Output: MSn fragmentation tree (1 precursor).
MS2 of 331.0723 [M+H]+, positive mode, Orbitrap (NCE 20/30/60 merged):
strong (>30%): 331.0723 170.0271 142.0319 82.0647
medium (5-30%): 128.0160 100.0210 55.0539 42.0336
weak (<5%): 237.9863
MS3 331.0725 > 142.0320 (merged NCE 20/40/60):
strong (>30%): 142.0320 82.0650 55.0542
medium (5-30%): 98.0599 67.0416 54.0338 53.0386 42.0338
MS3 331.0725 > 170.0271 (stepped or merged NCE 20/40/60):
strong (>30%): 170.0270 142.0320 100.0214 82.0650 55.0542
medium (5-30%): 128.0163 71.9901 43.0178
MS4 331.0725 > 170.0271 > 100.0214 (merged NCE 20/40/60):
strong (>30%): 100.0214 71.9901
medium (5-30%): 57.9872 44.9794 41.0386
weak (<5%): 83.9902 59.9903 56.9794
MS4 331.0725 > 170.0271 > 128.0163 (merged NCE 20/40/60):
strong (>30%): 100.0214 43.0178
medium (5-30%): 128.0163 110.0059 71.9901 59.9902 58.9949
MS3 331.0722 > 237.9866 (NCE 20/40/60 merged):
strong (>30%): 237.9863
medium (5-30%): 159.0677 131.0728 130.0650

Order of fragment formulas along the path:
C14H14F3N2O2S+ -(C8H6F3NO)-> C6H8NOS+
C14H14F3N2O2S+ -(C7H6F3N)-> C7H8NO2S+ -(C3H2O2)-> C4H6NS+
C14H14F3N2O2S+ -(C7H6F3N)-> C7H8NO2S+ -(C2H2O)-> C5H6NOS+
Q: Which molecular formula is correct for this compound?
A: C14H13F3N2O2S
Q: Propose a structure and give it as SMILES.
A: Cc1nc(SCC(=O)Nc2cccc(C(F)(F)F)c2)oc1C
